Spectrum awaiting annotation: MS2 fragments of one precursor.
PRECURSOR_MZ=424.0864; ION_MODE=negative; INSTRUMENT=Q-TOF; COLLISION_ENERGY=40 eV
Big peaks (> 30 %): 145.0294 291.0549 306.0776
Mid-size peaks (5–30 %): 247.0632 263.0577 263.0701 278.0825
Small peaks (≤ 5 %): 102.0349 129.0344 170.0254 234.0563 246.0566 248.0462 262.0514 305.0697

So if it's [M-H]-, the molecule itself is 424.0864 + 1.0073 = 425.0937 Da.
Mass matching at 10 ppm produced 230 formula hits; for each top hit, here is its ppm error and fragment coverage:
C20H13F2N5O4 +0.3 ppm, 100%
C18H15F4N5OS +0.8 ppm, 100%
C22H19NO6S +0.9 ppm, 100%
C25H16ClN3O2 +1.3 ppm, 100%
Fragment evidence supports C22H19NO6S and C20H13F2N5O4 equally; accepted formula C22H19NO6S at +0.9 ppm with RDBE 14.
Main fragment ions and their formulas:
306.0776 C18H12NO4-, loss of C4H6O2S
291.0549 C17H9NO4-, loss of C5H9O2S
278.0825 C17H12NO3-, loss of C5H6O3S
263.0701 C17H11O3-, loss of C5H7NO3S
246.0566 C16H8NO2-, loss of C6H10O4S
145.0294 C9H5O2-, loss of C13H13NO4S
129.0344 C9H5O-, loss of C13H13NO5S
Compound: 2-(1,1-dioxo-1lambda6-thiolan-3-yl)-1-(3-methoxyphenyl)-1H,2H,3H,9H-chromeno[2,3-c]pyrrole-3,9-dione. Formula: C22H19NO6S. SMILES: COc1cccc(C2c3c(oc4ccccc4c3=O)C(=O)N2C2CCS(=O)(=O)C2)c1.
